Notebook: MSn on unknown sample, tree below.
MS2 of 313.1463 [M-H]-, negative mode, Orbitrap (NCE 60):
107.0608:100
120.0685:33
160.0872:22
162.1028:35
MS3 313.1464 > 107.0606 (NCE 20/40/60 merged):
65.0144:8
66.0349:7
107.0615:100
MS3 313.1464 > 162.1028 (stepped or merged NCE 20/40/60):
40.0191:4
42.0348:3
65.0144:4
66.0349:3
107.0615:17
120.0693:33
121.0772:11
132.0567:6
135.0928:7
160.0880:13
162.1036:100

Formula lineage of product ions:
C17H18FN4O- -(C11H11FN2O)-> C6H7N2-
C17H18FN4O- -(C8H6FNO)-> C9H12N3-
Formula	C17H19FN4O
Smiles	O=C(NCc1ccc(F)cc1)N1CCn2nc(C3CC3)cc2C1
